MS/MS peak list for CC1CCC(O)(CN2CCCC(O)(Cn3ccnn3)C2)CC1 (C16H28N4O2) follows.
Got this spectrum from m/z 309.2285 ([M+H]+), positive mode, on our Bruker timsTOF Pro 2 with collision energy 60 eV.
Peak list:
81.0705	35
96.0811	77
98.0971	30
108.0816	31
109.1019	35
110.0972	100
126.0919	37
206.1912	79
